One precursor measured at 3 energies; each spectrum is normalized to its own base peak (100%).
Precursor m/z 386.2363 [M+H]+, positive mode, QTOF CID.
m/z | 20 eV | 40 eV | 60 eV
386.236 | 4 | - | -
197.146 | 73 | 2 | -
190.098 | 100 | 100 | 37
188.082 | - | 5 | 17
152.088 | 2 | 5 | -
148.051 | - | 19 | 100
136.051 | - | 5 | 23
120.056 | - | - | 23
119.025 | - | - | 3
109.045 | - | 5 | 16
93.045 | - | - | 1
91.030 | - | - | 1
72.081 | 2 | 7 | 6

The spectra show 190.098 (C10H12N3O+) as the strongest signal at low energy, with 148.051 (C7H6N3O+) taking its place at high energy.
Peak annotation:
197.146 C11H18FN2+; 190.098 C10H12N3O+; 188.082 C10H10N3O+; 148.051 C7H6N3O+; 136.051 C6H6N3O+; 109.045 C7H6F+
Neutral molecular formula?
C21H28FN5O
Assigned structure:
CN(C)CCN(Cc1ccc(F)cc1)C(=O)Nc1cccnc1N1CCCC1
